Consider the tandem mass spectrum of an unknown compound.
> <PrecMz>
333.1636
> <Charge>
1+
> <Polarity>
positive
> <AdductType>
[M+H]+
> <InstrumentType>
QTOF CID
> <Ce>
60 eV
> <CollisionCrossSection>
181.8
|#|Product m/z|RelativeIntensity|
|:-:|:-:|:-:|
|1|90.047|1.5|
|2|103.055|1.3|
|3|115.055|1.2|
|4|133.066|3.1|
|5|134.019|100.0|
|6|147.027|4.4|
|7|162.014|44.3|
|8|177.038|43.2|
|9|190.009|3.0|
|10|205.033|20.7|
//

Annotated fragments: 205.033 C11H9O2S+, 177.038 C10H9OS+, 162.014 C9H6OS+, 147.027 C9H7S+, 134.019 C8H6S+
Formula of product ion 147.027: C9H7S+
Which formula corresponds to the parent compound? C18H24N2O2S
Determine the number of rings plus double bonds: 8
Moieties: amide; methoxy; secondary amine; benzene ring; piperidine; thiophene
Enter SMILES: C(NC)C1CCN(C(=O)c2sc3ccc(OC)cc3c2C)CC1
Molecule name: {[1-(5-methoxy-3-methyl-1-benzothiophene-2-carbonyl)piperidin-4-yl]methyl}(methyl)amine
